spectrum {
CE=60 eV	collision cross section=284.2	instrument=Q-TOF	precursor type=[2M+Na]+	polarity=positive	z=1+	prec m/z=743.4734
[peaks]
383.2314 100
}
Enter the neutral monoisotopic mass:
360.2413
Which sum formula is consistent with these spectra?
C21H32N2O3
What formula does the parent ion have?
C42H64N4NaO6+
Identify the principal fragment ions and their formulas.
383.2314 C21H32N2NaO3+
